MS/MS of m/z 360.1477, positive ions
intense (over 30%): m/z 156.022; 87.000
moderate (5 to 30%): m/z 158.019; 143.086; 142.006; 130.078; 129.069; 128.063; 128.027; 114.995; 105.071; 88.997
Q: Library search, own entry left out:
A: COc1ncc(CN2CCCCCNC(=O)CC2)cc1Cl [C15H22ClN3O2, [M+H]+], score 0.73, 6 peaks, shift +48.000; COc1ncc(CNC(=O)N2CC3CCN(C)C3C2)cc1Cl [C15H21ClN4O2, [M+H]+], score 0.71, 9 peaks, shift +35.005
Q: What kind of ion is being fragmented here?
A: [M+H]+
Q: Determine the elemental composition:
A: C19H22ClN3O2
Q: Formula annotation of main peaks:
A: 156.022 C7H7ClNO+, 142.006 C6H5ClNO+, 105.071 C8H9+
Q: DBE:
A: 10
Q: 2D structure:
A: c1ccc(CC2CN(C(=O)NCc3cnc(OC)c(Cl)c3)C2)cc1C
Q: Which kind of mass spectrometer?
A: Bruker timsTOF Pro 2
Q: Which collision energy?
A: 60 eV
Q: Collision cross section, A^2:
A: 187.2
